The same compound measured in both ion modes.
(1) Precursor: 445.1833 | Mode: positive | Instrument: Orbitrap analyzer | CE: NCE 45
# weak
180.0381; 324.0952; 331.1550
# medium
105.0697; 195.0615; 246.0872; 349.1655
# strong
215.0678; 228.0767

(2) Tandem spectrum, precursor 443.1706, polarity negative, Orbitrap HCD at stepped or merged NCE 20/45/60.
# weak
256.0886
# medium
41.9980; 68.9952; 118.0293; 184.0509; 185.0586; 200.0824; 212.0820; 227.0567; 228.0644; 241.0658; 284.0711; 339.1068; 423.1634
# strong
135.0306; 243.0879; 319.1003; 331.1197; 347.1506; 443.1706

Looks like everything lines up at 444.1760 from 445.1833 as [M+H]+; 444.1779 from 443.1706 as [M-H]- neutral.
Neutral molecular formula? C23H23F3N4O2. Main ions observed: from the [M+H]+ precursor, 349.1655 C20H21N4O2+; 228.0767 C12H10N3O2+; 215.0678 C11H10F3O+; 195.0615 C11H9F2O+; 105.0697 C8H9+. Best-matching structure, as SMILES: COc1ccc(C2CC(C(F)(F)F)n3ncc(C(=O)NCCc4ccccc4)c3N2)cc1.
